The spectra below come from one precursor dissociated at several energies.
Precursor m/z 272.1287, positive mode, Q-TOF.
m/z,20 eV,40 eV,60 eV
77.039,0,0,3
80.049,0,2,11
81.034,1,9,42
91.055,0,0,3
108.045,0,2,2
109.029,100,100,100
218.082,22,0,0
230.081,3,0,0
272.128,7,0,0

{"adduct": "[M+H]+", "formula": "C16H17NO3", "smiles": "Cc1cc(C(=O)Nc2ccccc2OCC2CC2)co1"}
